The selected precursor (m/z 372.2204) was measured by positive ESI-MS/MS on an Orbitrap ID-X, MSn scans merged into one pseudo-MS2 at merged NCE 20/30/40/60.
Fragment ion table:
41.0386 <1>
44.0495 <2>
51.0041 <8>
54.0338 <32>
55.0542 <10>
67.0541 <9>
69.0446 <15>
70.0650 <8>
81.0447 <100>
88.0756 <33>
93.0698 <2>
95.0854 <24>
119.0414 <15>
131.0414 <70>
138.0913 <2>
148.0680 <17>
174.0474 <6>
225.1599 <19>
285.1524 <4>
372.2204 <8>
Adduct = [M+H]+
Formula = C17H27F2N5O2
Fragments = 225.1599 C12H21N2O2+; 148.0680 C5H8F2N3+; 131.0414 C5H5F2N2+; 95.0854 C7H11+; 88.0756 C4H10NO+; 81.0447 C4H5N2+; 69.0446 C3H5N2+; 54.0338 C3H4N+
Rdbe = 6
Name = 3-{[1-(difluoromethyl)-1H-imidazol-2-yl]methyl}-1-{[1-(morpholin-4-yl)cyclohexyl]methyl}urea
Smiles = O=C(NCc1nccn1C(F)F)NCC1(N2CCOCC2)CCCCC1
